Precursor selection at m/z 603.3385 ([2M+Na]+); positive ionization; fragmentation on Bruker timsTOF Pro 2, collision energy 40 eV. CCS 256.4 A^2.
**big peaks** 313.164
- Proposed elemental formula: C15H22N4O2
- Formula, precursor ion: C30H44N8NaO4+
